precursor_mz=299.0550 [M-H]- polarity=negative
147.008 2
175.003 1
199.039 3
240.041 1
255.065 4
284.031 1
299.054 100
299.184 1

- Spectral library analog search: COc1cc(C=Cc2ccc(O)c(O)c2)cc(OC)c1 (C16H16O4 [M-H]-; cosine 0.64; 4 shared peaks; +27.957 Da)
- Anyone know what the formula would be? C16H12O6
- Molecular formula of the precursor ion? C16H11O6-
- Exercise: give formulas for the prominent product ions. 255.065 C15H11O4-
- Pathway/superclass/class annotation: Shikimates and Phenylpropanoids; Isoflavonoids
- Proposed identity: Barpisoflavone A
- Molecular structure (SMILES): COc1cc(O)cc2occ(-c3ccc(O)cc3O)c(=O)c12
- Family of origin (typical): Fabaceae
- MS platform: Orbitrap ID-X
- CE: NCE 20%
